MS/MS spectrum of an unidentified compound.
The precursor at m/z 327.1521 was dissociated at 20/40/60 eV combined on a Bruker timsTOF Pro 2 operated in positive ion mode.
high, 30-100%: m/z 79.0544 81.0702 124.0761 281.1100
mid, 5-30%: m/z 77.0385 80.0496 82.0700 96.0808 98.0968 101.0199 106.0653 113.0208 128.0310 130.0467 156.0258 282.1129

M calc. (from [M+H]+): 327.1521 - 1.0073 = 326.1448 Da
Taking C16H20F2N2O3 from the 42 candidates at 10 ppm (+1.9 ppm error, RDBE 7).
Formulas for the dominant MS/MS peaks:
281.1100 C14H15F2N2O2+, loss of ethanol (C2H6O)
156.0258 C7H4F2NO+, loss of C9H17NO2
130.0467 C6H6F2N+, loss of C10H15NO3
128.0310 C6H4F2N+, loss of C10H17NO3
124.0761 C7H10NO+, loss of C9H11F2NO2
98.0968 C6H12N+, loss of C10H9F2NO3
96.0808 C6H10N+, loss of C10H11F2NO3
81.0702 C6H9+, loss of C10H12F2N2O3
79.0544 C6H7+, loss of C10H14F2N2O3
Pretty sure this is CCOC1CC(NC(=O)C(=O)Nc2cc(F)cc(F)c2)C1(C)C - formula checks out as C16H20F2N2O3.
